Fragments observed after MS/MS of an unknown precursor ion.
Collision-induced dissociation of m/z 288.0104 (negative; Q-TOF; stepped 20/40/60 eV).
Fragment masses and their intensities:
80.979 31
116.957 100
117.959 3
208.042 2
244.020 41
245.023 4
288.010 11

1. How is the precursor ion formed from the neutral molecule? [M-H]-
2. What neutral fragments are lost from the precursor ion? CO2 (carbon dioxide) to 244.020
3. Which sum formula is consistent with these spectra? C11H12ClNO4S
4. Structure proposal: O=C(O)CC1COCCN1C(=O)c1ccc(Cl)s1
